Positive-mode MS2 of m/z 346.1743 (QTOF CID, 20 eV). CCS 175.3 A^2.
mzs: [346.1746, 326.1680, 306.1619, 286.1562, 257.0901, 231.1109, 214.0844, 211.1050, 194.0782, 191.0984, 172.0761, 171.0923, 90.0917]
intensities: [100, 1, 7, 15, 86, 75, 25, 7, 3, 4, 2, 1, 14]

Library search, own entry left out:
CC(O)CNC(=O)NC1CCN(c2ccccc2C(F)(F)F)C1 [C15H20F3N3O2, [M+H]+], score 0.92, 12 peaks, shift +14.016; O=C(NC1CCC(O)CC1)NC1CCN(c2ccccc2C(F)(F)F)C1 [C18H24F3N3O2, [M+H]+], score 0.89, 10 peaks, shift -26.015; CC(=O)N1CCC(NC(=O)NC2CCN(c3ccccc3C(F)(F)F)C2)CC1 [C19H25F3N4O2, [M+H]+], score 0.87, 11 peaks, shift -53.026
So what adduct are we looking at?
[M+H]+
Candidate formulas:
C16H22F3N3O2 (+1.8 ppm), C14H27N5OS2 (+3.8 ppm), C15H30Cl2FNO2 (+9.4 ppm), C12H18F3N9 (+9.6 ppm); 48 CHNOPSFCl formulas within 10 ppm
Neutral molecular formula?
C16H22F3N3O2
Key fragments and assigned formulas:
286.1562 C16H20N3O2+, 257.0901 C12H12F3N2O+, 231.1109 C11H14F3N2+, 214.0844 C11H11F3N+, 90.0917 C4H12NO+
The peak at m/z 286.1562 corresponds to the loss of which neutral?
F3H3
Connectivity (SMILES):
CCC(CO)NC(=O)NC1CCN(c2ccccc2C(F)(F)F)C1
